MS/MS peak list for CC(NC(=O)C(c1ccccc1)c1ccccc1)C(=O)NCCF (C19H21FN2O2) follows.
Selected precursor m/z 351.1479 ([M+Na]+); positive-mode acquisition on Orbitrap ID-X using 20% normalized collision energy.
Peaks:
(167.086,17)
(225.161,19)
(265.168,16)
(331.145,18) (C19H20N2NaO2+)
(351.149,100) (C19H21FN2NaO2+)
